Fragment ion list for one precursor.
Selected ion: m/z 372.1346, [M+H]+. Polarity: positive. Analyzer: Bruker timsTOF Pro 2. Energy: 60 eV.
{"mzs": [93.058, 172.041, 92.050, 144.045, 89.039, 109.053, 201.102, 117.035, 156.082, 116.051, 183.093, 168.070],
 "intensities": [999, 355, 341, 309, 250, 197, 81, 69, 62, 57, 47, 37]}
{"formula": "C22H17N3O3", "smiles": "O=C(Nc1cccc(OCc2ccccn2)c1)c1c[nH]c(=O)c2ccccc12"}
